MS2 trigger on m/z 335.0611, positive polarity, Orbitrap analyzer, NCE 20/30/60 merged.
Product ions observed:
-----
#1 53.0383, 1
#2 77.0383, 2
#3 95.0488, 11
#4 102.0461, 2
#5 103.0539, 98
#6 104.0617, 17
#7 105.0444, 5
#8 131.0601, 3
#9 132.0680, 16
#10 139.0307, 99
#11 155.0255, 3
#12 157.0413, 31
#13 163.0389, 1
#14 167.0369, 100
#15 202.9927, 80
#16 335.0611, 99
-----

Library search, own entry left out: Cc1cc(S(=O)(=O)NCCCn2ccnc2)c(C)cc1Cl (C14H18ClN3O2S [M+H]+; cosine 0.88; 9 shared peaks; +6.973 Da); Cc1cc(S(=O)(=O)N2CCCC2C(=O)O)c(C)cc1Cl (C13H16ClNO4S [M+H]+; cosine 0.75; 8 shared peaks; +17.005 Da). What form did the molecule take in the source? [M+H]+. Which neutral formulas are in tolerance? C16H15ClN2O2S (-1.4 ppm), C9H14F4N4OS2 (-2.1 ppm), C9H11F5N4O2S (+4.6 ppm); 52 CHNOPSFCl formulas within 5 ppm. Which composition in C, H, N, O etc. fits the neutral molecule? C16H15ClN2O2S. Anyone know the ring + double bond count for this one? 10. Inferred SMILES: Cc1cc(S(=O)(=O)n2c(C)nc3ccccc32)c(C)cc1Cl.
